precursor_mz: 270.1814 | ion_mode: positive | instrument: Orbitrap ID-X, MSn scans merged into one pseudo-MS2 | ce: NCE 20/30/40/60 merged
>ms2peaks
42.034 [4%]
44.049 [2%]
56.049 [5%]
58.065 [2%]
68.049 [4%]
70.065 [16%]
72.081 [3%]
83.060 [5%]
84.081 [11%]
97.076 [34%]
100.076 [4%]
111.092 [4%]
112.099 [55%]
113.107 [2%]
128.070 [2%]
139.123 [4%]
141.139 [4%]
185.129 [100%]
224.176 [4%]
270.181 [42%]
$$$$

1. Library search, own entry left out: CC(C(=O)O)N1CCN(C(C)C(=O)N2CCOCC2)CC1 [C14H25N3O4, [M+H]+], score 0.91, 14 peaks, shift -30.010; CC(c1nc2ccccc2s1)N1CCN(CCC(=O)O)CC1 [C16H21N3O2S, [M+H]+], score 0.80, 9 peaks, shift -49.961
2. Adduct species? [M+H]+
3. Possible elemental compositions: C13H23N3O3 (+0.7 ppm), C10H24FN3O4 (-3.6 ppm), C8H24ClN7O (+3.9 ppm), C7H24N7O2P (+4.5 ppm); 5 CHNOPSFCl formulas within 5 ppm
4. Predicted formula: C13H23N3O3
5. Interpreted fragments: 185.129 C9H17N2O2+; 112.099 C6H12N2+; 97.076 C5H9N2+
6. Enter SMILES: CC(C(=O)O)N1CCN(C(C)C(=O)NC2CC2)CC1
7. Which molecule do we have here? 2-{4-[1-(cyclopropylcarbamoyl)ethyl]piperazin-1-yl}propanoic acid
